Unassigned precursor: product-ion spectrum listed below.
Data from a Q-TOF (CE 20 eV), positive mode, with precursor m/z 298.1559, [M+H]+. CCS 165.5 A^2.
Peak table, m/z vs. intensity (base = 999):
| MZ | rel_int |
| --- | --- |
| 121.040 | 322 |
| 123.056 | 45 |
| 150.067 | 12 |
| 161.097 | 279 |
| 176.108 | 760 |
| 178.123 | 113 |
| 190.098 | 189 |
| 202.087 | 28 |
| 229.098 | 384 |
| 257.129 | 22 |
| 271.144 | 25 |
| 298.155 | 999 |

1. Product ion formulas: 190.098 C10H12N3O+, 178.123 C11H16NO+, 176.108 C11H14NO+, 161.097 C11H13O+, 121.040 C6H5N2O+
2. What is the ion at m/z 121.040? C6H5N2O+
3. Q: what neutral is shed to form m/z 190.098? C7H8O
4. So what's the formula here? C17H19N3O2
5. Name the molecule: 5-[2-(2-methoxyphenyl)pyrrolidine-1-carbonyl]-4-methylpyrimidine
6. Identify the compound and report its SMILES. COc1ccccc1C1CCCN1C(=O)c1cncnc1C
